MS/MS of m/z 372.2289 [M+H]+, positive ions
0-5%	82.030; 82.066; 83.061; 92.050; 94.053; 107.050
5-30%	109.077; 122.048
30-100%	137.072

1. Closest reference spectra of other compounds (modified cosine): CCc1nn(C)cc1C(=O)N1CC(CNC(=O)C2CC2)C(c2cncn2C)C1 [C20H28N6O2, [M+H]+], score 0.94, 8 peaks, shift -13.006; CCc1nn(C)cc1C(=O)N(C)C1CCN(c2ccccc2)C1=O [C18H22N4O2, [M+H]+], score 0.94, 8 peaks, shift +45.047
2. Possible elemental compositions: C21H29N3O3 (+2.0 ppm), C12H34N7O2PS (-4.3 ppm), C21H32ClF2N (+6.7 ppm), C18H33N3O3S (-7.1 ppm); 42 CHNOPSFCl formulas within 10 ppm
3. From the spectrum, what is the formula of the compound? C21H29N3O3
4. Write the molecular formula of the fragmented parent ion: C21H30N3O3+
5. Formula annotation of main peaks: 137.072 C7H9N2O+; 122.048 C6H6N2O+; 109.077 C6H9N2+; 107.050 C7H7O+; 92.050 C6H6N+
6. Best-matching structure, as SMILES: CCOc1ccc(C2(CNC(=O)c3cn(C)nc3CC)CCOCC2)cc1
7. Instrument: Bruker timsTOF Pro 2
8. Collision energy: 60 eV
9. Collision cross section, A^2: 194.5
